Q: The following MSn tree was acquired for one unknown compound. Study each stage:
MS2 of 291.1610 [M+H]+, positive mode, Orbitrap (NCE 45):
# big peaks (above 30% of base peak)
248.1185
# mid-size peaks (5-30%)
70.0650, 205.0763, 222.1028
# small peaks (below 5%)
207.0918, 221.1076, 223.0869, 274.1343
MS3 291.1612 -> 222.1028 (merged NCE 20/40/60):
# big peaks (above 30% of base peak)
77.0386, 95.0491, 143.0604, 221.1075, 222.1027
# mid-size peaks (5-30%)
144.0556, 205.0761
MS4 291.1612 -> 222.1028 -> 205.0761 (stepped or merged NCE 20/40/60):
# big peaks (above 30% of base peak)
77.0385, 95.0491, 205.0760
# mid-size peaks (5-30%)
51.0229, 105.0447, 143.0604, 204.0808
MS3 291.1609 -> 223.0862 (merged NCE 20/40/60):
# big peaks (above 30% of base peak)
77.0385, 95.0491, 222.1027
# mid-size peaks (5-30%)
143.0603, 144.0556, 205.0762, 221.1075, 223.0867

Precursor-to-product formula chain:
C18H19N4+ -(C4H7N)-> C14H12N3+ -(H3N)-> C14H9N2+
Formula: C18H18N4
Smiles: c1ccc(-c2nc(N3CCNCC3)nc3ccccc23)cc1
